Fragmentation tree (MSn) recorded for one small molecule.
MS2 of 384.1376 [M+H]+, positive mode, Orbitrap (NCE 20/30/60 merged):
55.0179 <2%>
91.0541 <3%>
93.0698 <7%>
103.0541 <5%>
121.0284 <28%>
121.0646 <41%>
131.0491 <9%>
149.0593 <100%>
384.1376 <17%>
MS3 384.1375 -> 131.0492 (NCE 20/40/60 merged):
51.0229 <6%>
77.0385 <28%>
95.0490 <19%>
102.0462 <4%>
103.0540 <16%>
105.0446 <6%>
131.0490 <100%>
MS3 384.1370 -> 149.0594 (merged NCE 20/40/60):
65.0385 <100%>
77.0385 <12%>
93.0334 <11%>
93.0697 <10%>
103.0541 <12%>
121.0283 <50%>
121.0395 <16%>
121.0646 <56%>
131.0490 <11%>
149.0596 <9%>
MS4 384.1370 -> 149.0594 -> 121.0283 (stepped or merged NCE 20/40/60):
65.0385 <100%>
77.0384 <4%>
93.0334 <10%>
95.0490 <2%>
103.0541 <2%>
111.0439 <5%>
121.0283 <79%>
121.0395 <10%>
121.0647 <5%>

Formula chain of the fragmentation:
C20H22N3O3S+ -(C11H15N3O2S)-> C9H7O+
C20H22N3O3S+ -(C11H13N3OS)-> C9H9O2+ -(C2H4)-> C7H5O2+
1. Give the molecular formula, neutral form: C20H21N3O3S
2. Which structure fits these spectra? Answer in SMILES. CCOc1ccccc1C(=O)N1CCC(c2nnc(-c3ccsc3)o2)CC1
